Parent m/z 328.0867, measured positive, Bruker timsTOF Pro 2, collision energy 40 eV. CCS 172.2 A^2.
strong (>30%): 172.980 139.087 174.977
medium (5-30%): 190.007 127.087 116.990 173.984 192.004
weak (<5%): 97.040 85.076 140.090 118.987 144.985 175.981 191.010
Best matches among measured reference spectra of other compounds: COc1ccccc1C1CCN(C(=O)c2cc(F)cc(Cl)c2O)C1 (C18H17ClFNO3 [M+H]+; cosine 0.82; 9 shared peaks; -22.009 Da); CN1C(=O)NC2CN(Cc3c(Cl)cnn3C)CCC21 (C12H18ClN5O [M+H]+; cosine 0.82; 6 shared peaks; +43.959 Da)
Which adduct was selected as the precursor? [M+H]+
Possible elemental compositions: C15H13N5O2S (+1.3 ppm), C14H15ClFN3O3 (+2.5 ppm), C17H11F2N3O2 (-7.7 ppm), C9H13ClF3N7O (-8.6 ppm), C12H15Cl2N7 (+8.6 ppm); 72 CHNOPSFCl formulas within 10 ppm
Best-fit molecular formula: C14H15ClFN3O3
Propose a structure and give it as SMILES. CC(C)c1noc(CCNC(=O)c2cc(F)cc(Cl)c2O)n1
